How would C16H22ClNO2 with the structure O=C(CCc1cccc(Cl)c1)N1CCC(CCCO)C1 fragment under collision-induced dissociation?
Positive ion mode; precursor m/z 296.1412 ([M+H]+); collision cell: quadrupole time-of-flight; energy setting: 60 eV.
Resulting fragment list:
70.0670	3
77.0399	31
89.0395	16
90.0472	3
99.0005	8
102.0474	2
103.0552	100
112.0766	14
112.1131	6
125.0162	98
126.0918	3
139.0318	31
Ion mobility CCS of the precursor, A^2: 252.8
